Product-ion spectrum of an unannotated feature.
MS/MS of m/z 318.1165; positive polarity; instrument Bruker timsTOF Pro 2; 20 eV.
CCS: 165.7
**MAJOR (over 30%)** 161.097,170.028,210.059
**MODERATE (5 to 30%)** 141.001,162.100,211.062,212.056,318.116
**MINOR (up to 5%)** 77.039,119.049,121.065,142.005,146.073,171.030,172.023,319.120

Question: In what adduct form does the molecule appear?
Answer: [M+H]+
Question: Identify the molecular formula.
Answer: C17H19NO3S
Question: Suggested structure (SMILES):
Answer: COc1ccccc1C1CCN(S(=O)(=O)c2ccccc2)C1
